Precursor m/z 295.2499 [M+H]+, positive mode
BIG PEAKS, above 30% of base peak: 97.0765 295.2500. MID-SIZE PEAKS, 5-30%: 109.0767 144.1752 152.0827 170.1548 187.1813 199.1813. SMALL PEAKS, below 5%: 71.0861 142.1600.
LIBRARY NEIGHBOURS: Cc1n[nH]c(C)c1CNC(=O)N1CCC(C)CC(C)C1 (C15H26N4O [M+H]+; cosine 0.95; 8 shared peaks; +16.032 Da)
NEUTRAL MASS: 294.2420
FORMULA: C16H30N4O
FRAGMENTS: 152.0827 C7H10N3O+; 109.0767 C6H9N2+; 97.0765 C5H9N2+
SMILES: Cc1n[nH]c(C)c1CNC(=O)N(CC(C)C)CC(C)(C)C
NAME: 1-[(3,5-dimethyl-1H-pyrazol-4-yl)methyl]-3-(2,2-dimethylpropyl)-3-(2-methylpropyl)urea
INSTRUMENT: Bruker timsTOF Pro 2
COLLISION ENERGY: 20 eV
CCS: 180.6
